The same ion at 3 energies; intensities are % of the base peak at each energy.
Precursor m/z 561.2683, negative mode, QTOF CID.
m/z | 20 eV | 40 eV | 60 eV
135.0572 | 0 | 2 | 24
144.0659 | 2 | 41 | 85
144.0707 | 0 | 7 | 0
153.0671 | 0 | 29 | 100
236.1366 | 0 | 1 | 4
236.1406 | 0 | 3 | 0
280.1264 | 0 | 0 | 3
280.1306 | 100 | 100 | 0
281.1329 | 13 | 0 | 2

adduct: [2M-H]-
fragments: 280.1306 C13H18N3O4-; 144.0659 C6H10NO3-; 135.0572 C7H7N2O-
formula: C13H19N3O4
smiles: Cc1n[nH]c(C)c1CC(=O)N1CCOC(CC(=O)O)C1
name: 2-{4-[2-(3,5-dimethyl-1H-pyrazol-4-yl)acetyl]morpholin-2-yl}acetic acid
